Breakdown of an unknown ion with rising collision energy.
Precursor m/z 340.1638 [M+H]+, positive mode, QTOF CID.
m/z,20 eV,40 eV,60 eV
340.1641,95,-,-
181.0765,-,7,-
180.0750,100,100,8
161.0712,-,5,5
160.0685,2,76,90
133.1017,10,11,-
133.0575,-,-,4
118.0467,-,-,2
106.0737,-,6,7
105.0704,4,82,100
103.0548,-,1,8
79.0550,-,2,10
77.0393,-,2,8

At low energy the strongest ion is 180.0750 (C6H9F3N3+), but at high energy 105.0704 (C8H9+) outgrows it.
Composition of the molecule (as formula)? C17H20F3N3O
Enter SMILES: Cc1ccc(CC(C)C(=O)Nc2c(C)c(C(F)(F)F)nn2C)cc1
Compound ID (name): N-[1,4-dimethyl-3-(trifluoromethyl)-1H-pyrazol-5-yl]-2-methyl-3-(4-methylphenyl)propanamide
